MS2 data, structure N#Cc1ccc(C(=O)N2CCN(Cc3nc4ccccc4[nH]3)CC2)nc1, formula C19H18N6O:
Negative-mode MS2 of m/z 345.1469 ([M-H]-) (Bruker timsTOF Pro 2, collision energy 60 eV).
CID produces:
**Intense (30-100%)** 130.054 [C8H6N2-]
**Moderate (5-30%)** 103.030 [C6H3N2-],117.047 [C7H5N2-],142.041 [C8H4N3-]
**Faint (0-5%)** 76.019 [C5H2N-],172.086
